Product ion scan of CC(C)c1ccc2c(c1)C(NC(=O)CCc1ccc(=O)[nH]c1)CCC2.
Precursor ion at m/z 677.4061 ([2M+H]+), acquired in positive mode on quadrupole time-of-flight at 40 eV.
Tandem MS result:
#m/e	rel. int.
167.0814	11
173.1307	12
339.2066	100
Ion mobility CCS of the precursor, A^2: 259.9
